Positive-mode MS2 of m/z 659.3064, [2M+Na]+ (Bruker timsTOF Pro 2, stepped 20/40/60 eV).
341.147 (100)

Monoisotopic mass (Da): 318.1580. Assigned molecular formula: C17H22N2O4.
